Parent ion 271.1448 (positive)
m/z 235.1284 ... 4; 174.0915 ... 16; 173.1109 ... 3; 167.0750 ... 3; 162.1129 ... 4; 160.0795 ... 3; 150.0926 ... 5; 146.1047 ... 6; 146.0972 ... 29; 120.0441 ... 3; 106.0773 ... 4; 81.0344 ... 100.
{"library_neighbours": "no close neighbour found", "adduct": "[M+H]+", "neutral_mass": "270.1368", "candidate_formulas": "C16H18N2O2 (+2.6 ppm), C14H23O3P (-3.5 ppm), C12H24ClFO3 (-8.4 ppm); 19 CHNOPSFCl formulas within 10 ppm", "formula": "C16H18N2O2", "fragments": "174.0915 C11H12NO+, 150.0926 C9H12NO+, 146.0972 C10H12N+, 120.0441 C7H6NO+, 81.0344 C5H5O+", "smiles": "O=C1C(NCc2ccco2)CCCN1c1ccccc1", "instrument": "Bruker timsTOF Pro 2", "collision_energy": "40 eV", "ccs": "230.8"}
